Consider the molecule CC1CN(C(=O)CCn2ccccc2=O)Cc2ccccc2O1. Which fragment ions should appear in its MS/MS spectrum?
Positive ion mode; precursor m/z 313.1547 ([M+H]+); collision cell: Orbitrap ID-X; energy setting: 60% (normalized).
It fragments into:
mz,height
150.0558,0.04
112.0761,0.36
107.0496,0.11
96.0447,1.00
58.0653,0.59
55.0180,0.61
